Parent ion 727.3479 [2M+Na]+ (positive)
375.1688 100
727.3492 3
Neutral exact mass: 352.1787
State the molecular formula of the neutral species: C21H24N2O3
MS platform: Bruker timsTOF Pro 2
CE: 20 eV
CCS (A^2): 275.6
